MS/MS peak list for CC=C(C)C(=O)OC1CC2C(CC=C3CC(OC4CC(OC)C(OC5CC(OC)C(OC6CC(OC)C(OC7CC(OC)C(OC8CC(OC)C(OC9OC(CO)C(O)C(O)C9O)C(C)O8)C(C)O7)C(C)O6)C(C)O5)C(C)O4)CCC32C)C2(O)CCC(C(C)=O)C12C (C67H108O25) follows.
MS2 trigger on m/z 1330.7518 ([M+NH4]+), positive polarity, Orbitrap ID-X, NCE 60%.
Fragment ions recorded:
97.0647; 100 / 95.0489; 99 / 67.0540; 71 / 69.0333; 60
